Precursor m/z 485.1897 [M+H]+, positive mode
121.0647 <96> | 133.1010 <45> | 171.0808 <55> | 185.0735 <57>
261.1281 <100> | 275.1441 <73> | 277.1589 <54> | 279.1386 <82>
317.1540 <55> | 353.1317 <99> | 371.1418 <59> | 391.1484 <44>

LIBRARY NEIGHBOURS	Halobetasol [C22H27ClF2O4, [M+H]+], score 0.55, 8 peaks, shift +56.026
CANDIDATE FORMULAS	C22H33F4O3PS (0.0 ppm), C23H27F3N2O6 (+0.6 ppm), C25H31ClF2O5 (-0.8 ppm), C18H30F6N2O4S (-1.3 ppm), C28H31Cl2FN2 (-5.0 ppm); 159 CHNOPSFCl formulas within 5 ppm
FORMULA	C25H31ClF2O5
PRECURSOR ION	C25H32ClF2O5+
FRAGMENTS	353.1317 C19H23ClFO3+; 279.1386 C16H20FO3+; 275.1441 C17H20FO2+; 261.1281 C16H18FO2+; 121.0647 C8H9O+
CLASS	Pregnane steroids
GROUPS	ester; ketone; alcohol; steroid-type tetracycle
SMILES	CCC(=O)OC1(C(=O)CCl)C(C)CC2C3CC(F)C4=CC(=O)C=CC4(C)C3(F)C(O)CC21C
NAME	Halobetasol propionate
INSTRUMENT	Orbitrap ID-X
COLLISION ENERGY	15% (normalized)
